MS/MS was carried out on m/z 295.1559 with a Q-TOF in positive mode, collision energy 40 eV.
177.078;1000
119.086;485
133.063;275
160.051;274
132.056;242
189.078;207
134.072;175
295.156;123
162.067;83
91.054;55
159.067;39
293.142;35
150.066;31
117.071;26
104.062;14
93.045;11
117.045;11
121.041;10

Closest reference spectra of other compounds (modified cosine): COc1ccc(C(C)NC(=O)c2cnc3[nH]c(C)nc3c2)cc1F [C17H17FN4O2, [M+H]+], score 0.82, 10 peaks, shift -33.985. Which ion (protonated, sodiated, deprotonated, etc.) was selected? [M+H]+. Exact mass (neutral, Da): 294.1481. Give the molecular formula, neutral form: C17H18N4O. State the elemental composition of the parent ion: C17H19N4O+. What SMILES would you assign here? Cc1ccc(CNC(=O)c2cnc3c(c2)ncn3C)c(C)c1. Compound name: N-[(2,4-dimethylphenyl)methyl]-3-methyl-3H-imidazo[4,5-b]pyridine-6-carboxamide.
